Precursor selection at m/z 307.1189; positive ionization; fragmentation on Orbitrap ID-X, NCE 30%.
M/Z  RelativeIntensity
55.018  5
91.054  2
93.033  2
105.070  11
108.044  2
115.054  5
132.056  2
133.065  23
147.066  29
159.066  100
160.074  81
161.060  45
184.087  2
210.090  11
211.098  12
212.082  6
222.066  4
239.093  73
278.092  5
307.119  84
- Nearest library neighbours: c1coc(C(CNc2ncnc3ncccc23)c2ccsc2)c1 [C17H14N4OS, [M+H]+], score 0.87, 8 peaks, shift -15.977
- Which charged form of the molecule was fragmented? [M+H]+
- Possible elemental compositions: C17H14N4O2 (-0.2 ppm), C9H16ClFN8O (-1.1 ppm), C14H23FO2S2 (-2.4 ppm), C12H14F4N4O (+4.1 ppm), C16H18O6 (+4.2 ppm); 25 CHNOPSFCl formulas within 5 ppm
- From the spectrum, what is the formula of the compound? C17H14N4O2
- Write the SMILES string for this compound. c1coc(C(CNc2ncnc3cnccc23)c2ccco2)c1
